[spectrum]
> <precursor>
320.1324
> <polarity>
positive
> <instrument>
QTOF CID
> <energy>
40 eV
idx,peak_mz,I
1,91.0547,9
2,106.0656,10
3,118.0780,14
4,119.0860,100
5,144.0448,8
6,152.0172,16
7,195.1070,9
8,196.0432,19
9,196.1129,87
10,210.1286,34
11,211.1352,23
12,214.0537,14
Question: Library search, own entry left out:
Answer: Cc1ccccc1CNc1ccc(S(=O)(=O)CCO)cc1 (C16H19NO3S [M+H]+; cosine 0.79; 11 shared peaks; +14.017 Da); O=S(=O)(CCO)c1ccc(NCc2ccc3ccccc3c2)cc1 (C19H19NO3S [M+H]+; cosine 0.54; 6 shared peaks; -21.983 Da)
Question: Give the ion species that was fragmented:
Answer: [M+H]+
Question: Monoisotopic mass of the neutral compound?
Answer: 319.1242
Question: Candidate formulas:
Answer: C17H21NO3S (+2.8 ppm), C12H22ClN5OS (+5.5 ppm), C10H15F6N5 (+6.1 ppm); 41 CHNOPSFCl formulas within 10 ppm
Question: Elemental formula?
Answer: C17H21NO3S
Question: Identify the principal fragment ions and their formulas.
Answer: 214.0537 C9H12NO3S+, 210.1286 C15H16N+, 196.1129 C14H14N+, 196.0432 C9H10NO2S+, 152.0172 C7H6NOS+, 119.0860 C9H11+, 118.0780 C9H10+, 106.0656 C7H8N+
Question: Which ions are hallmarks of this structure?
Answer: 91.0547 = benzyl/tropylium
Question: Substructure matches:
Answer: sulfone; alcohol; aniline nitrogen; benzene ring
Question: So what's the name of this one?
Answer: 2-(4-{[(3,5-dimethylphenyl)methyl]amino}benzenesulfonyl)ethan-1-ol
Question: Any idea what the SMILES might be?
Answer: c1cc(NCc2cc(C)cc(C)c2)ccc1S(=O)(=O)CCO
